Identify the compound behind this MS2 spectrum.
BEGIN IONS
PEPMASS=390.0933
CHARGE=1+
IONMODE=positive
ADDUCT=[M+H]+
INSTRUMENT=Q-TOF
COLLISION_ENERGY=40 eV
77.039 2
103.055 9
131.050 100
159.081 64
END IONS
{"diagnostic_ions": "77.039 = phenyl", "formula": "C20H20ClNO3S", "rdbe": "11", "groups": "amide; sulfone; benzene ring; aryl chloride", "name": "N-(5-chloro-1,1-dioxo-2,3-dihydro-1lambda6-benzothiophen-3-yl)-4-cyclobutyl-N-methylbenzamide", "smiles": "CN(C(=O)c1ccc(C2CCC2)cc1)C1CS(=O)(=O)c2ccc(Cl)cc21"}
